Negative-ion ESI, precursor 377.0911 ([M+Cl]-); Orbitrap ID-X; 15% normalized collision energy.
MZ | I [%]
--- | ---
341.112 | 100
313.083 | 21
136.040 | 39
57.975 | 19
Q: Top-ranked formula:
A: C18H18N2O5
Q: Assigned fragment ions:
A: 313.083 C16H13N2O5-; 136.040 C7H6NO2-
Q: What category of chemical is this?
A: Carboxylic acids and derivatives / Amino acids, peptides, and analogues
Q: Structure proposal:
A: CCOC(=O)C(Cc1ccc([N+](=O)[O-])cc1)NC(=O)c1ccccc1
